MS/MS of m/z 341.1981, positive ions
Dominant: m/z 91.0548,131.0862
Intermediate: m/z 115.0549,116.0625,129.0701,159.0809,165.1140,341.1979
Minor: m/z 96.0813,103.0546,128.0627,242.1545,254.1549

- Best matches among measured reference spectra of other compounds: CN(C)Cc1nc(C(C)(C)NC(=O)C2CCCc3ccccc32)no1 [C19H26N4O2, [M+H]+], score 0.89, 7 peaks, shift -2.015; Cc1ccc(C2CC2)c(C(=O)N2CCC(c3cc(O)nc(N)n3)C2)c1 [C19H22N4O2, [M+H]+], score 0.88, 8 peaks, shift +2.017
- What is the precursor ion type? [M+H]+
- Formulas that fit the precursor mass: C11H26ClFN8O (+1.8 ppm), C19H24N4O2 (+2.6 ppm), C9H22F2N10O2 (+3.8 ppm), C15H30ClFN2O3 (-6.1 ppm); 37 CHNOPSFCl formulas within 10 ppm
- Candidate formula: C19H24N4O2
- Putative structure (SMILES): Cc1ccccc1C1(C(=O)N2CCCC(O)(Cn3ccnn3)C2)CC1
- Instrument: Bruker timsTOF Pro 2
- Collision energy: 20/40/60 eV combined
- Collision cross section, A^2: 177.8
